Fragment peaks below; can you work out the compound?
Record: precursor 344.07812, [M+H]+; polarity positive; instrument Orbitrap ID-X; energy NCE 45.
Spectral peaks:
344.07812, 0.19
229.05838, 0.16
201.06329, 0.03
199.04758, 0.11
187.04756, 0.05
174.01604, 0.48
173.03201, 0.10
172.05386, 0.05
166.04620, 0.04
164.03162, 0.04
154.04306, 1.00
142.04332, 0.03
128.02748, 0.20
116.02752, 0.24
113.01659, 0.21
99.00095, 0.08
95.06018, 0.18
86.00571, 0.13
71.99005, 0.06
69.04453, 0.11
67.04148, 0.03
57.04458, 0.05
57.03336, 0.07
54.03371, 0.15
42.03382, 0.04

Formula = C13H12F3N5OS
Groups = amide, aniline nitrogen, pyridine, trifluoromethyl
Smiles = Cc1nnc(N2CC(NC(=O)c3ccc(C(F)(F)F)nc3)C2)s1
Name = N-[1-(5-Methyl-1,3,4-thiadiazol-2-yl)azetidin-3-yl]-6-(trifluoromethyl)pyridine-3-carboxamide
